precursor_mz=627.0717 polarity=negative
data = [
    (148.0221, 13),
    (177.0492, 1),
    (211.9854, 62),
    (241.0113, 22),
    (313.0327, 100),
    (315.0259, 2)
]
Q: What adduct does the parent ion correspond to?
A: [2M-H]-
Q: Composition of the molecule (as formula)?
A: C12H14N2O4S2
Q: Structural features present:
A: carboxylic acid, sulfonamide, benzene ring, thiazole
Q: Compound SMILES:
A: Cc1nc2ccc(S(=O)(=O)N(C)C(C)C(=O)O)cc2s1
Q: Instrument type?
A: Bruker timsTOF Pro 2
Q: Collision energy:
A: 20/40/60 eV combined
Q: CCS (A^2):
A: 224.8
